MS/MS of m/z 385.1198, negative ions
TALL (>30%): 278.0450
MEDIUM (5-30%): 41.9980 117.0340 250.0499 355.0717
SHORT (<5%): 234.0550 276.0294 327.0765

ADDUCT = [M-H]-
FORMULA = C23H18N2O4
FRAGMENTS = 355.0717 C21H11N2O4-, 278.0450 C16H8NO4-, 250.0499 C15H8NO3-
DIAGNOSTIC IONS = 41.9980 = cyanate
SMILES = CCOc1ccccc1-c1cc(=O)c2ccc(NC(=O)c3ccncc3)cc2o1
INSTRUMENT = Orbitrap ID-X
COLLISION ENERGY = NCE 60%
